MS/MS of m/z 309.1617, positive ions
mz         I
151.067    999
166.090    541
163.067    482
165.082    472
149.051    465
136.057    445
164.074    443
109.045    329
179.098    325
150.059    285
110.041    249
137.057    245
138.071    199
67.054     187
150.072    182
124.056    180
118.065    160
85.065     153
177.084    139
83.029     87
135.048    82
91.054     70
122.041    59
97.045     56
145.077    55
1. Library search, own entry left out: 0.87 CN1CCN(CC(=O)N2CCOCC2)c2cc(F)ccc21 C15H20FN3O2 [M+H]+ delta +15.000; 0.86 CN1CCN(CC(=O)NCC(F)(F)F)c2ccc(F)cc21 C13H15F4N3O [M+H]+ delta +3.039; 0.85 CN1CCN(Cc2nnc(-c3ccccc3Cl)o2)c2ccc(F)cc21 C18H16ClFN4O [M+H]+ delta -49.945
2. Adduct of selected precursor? [M+H]+
3. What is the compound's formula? C16H21FN2O3
4. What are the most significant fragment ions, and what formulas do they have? 166.090 C9H11FN2+; 163.067 C9H8FN2+; 151.067 C8H8FN2+
5. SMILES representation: CN1CCN(C(=O)COCC2CCCO2)c2ccc(F)cc21
6. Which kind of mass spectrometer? Bruker timsTOF Pro 2
7. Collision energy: 60 eV
8. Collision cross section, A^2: 170.7
